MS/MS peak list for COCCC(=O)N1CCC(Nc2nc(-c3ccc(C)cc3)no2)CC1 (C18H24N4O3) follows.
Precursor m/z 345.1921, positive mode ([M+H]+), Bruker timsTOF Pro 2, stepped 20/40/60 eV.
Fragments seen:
**+++, >30%** 91.0546 [C7H7+] / 127.0871 [C6H11N2O+] / 133.0766 [C8H9N2+] / 181.0978 / 213.1240
**++, 5-30%** 84.0808 [C5H10N+] / 153.0664 / 159.0560 [C9H7N2O+] / 345.1929 [C18H25N4O3+]
**+, <5%** 106.0654 [C7H8N+] / 131.0610 [C8H7N2+] / 313.1666 [C17H21N4O2+]
Collision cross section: 181.5
